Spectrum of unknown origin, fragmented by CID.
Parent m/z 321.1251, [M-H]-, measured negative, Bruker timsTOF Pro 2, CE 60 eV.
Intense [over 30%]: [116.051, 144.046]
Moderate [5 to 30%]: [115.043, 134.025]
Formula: C19H18N2O3
Proposed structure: CCCOc1ccccc1NC(=O)c1cc2ccccc2c(=O)[nH]1
Name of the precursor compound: 1-oxo-N-(2-propoxyphenyl)-1,2-dihydroisoquinoline-3-carboxamide
